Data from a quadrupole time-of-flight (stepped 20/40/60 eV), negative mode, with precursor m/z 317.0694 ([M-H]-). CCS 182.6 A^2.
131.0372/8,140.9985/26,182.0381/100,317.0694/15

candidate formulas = C16H15ClN2O3 (-1.4 ppm), C11H11N8O2P (+7.6 ppm), C12H10F4N4O2 (+8.5 ppm); 76 CHNOPSFCl formulas within 10 ppm
formula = C16H15ClN2O3
rdbe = 10
groups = amide, benzene ring, pyridine, aryl chloride
smiles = CC1CN(C(=O)c2c[nH]c(C)cc2=O)c2cccc(Cl)c2O1
